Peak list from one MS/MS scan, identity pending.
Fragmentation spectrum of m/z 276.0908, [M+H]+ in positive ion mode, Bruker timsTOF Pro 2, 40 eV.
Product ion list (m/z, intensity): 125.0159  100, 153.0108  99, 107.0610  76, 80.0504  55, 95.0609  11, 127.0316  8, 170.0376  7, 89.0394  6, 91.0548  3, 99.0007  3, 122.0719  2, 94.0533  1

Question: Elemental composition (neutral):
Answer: C14H14ClN3O
Question: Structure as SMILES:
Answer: c1c(Cl)ccc(C)c1C(=O)N1CCc2nc[nH]c2C1
